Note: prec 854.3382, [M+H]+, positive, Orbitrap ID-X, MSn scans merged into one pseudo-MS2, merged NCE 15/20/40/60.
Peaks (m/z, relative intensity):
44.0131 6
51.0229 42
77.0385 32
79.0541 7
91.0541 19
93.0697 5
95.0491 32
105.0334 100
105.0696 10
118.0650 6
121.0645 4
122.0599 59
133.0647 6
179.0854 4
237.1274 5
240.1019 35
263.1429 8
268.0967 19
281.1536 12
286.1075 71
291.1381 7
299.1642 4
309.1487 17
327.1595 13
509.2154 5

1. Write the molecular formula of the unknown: C47H51NO14
2. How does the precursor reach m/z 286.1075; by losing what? C31H36O10
3. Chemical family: Lipids and lipid-like molecules > Prenol lipids > Diterpenoids
4. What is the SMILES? O(C(C)=O)C12COC1CC(O)C1(C)C(=O)C(OC(C)=O)C3=C(C)C(OC(=O)C(O)C(NC(=O)c4ccccc4)c4ccccc4)CC(O)(C(OC(=O)c4ccccc4)C21)C3(C)C
5. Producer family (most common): Taxaceae
